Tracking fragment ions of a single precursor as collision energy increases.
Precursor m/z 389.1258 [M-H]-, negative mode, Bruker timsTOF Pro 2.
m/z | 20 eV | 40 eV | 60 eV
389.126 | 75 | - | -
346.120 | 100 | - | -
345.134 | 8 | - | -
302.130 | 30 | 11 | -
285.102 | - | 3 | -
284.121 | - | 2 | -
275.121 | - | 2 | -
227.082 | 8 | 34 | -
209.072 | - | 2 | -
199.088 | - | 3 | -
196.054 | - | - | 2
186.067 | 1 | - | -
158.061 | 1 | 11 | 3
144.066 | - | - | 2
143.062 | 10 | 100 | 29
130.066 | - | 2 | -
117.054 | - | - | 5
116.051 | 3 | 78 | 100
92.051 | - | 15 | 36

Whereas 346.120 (C20H16N3O3-) is the most intense fragment under gentle conditions, 116.051 (C8H6N-) prevails under harsh ones.
Top-ranked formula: C21H18N4O4
What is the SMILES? O=C(O)C1Cc2ccccc2CN1C(=O)c1cc(C(N)=O)n(-c2ccccc2)n1
Known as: 2-(5-carbamoyl-1-phenyl-1H-pyrazole-3-carbonyl)-1,2,3,4-tetrahydroisoquinoline-3-carboxylic acid
